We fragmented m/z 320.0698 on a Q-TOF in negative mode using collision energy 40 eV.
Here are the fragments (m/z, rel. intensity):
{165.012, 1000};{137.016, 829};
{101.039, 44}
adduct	[M-H]-
candidate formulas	C16H16ClNO4 (+0.9 ppm), C15H16NO5P (+1.5 ppm), C14H15N3O4S (-3.9 ppm); 75 CHNOPSFCl formulas within 10 ppm
formula	C16H16ClNO4
fragments	165.012 C9H6ClO-, 137.016 C8H6Cl-, 101.039 C8H5-
groups	carboxylic acid, amide, benzene ring, pyrrolidine, furan, aryl chloride
smiles	Cc1c(C(=O)N2CCC(C)(C(=O)O)C2)oc2c(Cl)cccc12
